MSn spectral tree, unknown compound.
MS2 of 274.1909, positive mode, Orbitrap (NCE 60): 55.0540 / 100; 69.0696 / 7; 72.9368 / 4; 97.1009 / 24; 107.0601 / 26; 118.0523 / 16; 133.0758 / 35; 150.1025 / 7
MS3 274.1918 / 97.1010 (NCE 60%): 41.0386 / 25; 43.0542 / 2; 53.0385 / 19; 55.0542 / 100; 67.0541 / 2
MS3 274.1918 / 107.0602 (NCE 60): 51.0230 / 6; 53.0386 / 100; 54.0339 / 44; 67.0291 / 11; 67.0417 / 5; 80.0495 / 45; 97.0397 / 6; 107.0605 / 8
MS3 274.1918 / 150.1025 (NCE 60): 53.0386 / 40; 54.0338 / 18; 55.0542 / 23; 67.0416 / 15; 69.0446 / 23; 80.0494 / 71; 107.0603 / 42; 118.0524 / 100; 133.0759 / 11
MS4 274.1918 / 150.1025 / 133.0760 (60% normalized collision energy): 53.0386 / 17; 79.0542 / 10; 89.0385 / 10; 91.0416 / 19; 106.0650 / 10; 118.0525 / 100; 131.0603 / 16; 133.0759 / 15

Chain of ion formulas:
C16H24N3O+, minus C9H11N3O gives C7H13+
C16H24N3O+, minus C10H17NO gives C6H7N2+
C16H24N3O+, minus C8H12O gives C8H12N3+, minus H3N gives C8H9N2+
adduct	[M+H]+
formula	C16H23N3O
smiles	CC1(C)CCC(C(=O)NC2(c3ncccn3)CCC2)C1
